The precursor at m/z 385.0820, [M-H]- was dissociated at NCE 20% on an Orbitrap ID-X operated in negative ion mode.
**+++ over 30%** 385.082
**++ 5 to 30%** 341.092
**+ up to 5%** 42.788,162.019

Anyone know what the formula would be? C22H14N2O5. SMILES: O=C(O)c1cccc(NC(=O)c2ccc3c(c2)C(=O)N(c2ccccc2)C3=O)c1.
